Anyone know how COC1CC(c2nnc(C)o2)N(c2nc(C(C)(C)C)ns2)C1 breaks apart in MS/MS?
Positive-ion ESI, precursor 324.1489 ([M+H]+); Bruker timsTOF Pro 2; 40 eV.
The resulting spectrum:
strong (>30%): 125.018 208.091 240.117
medium (5-30%): 157.044
weak (<5%): 84.081 89.006 98.006 98.061 131.028 210.107 324.149
